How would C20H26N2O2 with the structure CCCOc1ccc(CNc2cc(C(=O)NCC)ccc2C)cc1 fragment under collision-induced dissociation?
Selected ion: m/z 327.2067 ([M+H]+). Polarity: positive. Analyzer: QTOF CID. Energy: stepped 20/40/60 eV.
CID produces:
**dominant (> 30 %)** 107.0494 [C7H7O+]; 149.0968 [C10H13O+]
**intermediate (5–30 %)** 77.0385 [C6H5+]; 191.1186 [C11H15N2O+]; 327.2071 [C20H27N2O2+]
**minor (≤ 5 %)** 79.0543 [C6H7+]; 120.0812 [C8H10N+]; 282.1493 [C18H20NO2+]
Ion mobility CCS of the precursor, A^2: 182.8
